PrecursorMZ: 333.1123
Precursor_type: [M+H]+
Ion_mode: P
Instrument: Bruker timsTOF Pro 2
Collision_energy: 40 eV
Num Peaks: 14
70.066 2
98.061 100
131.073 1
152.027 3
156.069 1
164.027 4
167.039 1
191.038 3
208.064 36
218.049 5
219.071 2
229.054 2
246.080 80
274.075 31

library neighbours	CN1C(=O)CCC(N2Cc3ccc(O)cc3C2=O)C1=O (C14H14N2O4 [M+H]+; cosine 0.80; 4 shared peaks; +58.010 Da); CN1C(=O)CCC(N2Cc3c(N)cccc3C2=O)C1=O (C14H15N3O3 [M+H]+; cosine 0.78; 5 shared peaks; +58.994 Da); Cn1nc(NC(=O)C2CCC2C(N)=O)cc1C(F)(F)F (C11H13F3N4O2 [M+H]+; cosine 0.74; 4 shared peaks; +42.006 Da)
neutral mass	332.1040
candidate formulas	C16H17ClN4O2 (+3.1 ppm), C9H13F5N6O2 (+9.1 ppm), C17H20N2OS2 (+10.0 ppm); 83 CHNOPSFCl formulas within 10 ppm
formula	C16H17ClN4O2
fragments	274.075 C14H13ClN3O+, 246.080 C13H13ClN3+, 218.049 C11H9ClN3+, 208.064 C10H11ClN3+, 98.061 C5H8NO+
smiles	Cc1cc(NC(=O)C2CCC(=O)N2C)nn1-c1cccc(Cl)c1
